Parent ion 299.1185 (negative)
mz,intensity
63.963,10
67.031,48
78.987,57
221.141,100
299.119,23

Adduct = [M-H]-
Candidate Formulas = C12H20N4O3S (+0.5 ppm), C13H13FN8 (+3.5 ppm), C14H21ClN2O3 (+5.7 ppm), C9H22Cl2N6O (+8.5 ppm); 37 CHNOPSFCl formulas within 10 ppm
Formula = C12H20N4O3S
Fragments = 221.141 C11H17N4O-, 78.987 CH3O2S-, 67.031 C3H3N2-, 63.963 O2S-
Smiles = CC(Cn1cccn1)NC(=O)C1CCCN1S(C)(=O)=O
Instrument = Bruker timsTOF Pro 2
Collision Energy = 20/40/60 eV combined
Ccs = 166.1
